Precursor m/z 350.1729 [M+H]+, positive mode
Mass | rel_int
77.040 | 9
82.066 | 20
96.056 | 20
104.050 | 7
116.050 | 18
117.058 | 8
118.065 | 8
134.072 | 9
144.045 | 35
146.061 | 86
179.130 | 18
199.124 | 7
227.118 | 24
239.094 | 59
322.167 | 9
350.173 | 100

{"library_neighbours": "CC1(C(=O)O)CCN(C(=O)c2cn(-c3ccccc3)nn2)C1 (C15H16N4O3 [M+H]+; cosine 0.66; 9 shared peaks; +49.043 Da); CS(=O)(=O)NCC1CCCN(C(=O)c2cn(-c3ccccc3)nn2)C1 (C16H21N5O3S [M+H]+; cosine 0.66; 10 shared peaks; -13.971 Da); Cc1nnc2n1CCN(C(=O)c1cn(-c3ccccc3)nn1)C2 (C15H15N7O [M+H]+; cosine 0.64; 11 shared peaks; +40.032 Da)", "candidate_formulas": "C18H19N7O (+1.5 ppm), C17H23N3O5 (+5.3 ppm), C14H24F5NO3 (-5.8 ppm); 50 CHNOPSFCl formulas within 10 ppm", "formula": "C18H19N7O", "fragments": "239.094 C13H11N4O+; 179.130 C9H15N4+; 134.072 C7H8N3+; 96.056 C4H6N3+; 82.066 C5H8N+; 77.040 C6H5+", "diagnostic_ions": "77.040 = phenyl", "groups": "amide, benzene ring, piperidine", "smiles": "O=C(c1cn(-c2ccccc2)nn1)N1CCC(Nc2cccnn2)CC1", "name": "N-[1-(1-phenyl-1H-1,2,3-triazole-4-carbonyl)piperidin-4-yl]pyridazin-3-amine", "instrument": "Bruker timsTOF Pro 2", "collision_energy": "stepped 20/40/60 eV", "ccs": "185.7"}
